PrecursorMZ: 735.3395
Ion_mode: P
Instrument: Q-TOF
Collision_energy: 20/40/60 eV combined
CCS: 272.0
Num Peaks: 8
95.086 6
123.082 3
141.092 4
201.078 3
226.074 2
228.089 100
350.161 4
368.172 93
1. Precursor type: [2M+H]+
2. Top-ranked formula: C19H21N5O3
3. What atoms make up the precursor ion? C38H43N10O6+
4. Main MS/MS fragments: 368.172 C19H22N5O3+, 228.089 C11H10N5O+, 95.086 C7H11+
5. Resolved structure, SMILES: O=C(CCC1CCOCC1)Nc1ccc(-n2ncc3c(=O)[nH]cnc32)cc1
